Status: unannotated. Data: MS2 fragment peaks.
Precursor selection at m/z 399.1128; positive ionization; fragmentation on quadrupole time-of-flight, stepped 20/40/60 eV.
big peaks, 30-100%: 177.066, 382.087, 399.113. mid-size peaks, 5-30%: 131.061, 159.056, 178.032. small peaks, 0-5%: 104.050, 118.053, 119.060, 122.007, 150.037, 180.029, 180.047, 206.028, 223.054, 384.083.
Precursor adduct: [M+H]+. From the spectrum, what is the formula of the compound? C19H18N4O4S. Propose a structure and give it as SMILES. NC(=O)c1c(NC(=O)COC(=O)Cn2cnc3ccccc32)sc2c1CCC2.
